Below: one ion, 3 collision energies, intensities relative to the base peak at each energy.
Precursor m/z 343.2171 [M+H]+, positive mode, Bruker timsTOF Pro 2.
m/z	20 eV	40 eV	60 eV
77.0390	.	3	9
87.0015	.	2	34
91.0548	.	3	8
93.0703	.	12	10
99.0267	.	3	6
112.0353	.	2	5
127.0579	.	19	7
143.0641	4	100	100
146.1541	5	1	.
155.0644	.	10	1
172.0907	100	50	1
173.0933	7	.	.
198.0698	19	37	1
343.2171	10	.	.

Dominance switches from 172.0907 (C7H14N3S+) to 143.0641 (C6H11N2S+) across the collision energy range.
1. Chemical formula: C16H30N4O2S
2. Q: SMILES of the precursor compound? CC(C)C(O)C(C)(C)CNC(=O)NCc1nnc(C(C)(C)C)s1
